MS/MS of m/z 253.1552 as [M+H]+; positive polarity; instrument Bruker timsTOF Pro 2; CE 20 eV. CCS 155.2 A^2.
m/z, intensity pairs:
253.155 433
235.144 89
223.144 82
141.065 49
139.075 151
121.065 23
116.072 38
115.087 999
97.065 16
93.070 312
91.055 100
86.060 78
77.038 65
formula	C13H20N2O3
smiles	CNC(=O)C1CN(C(=O)C2CC23CCOCC3)C1
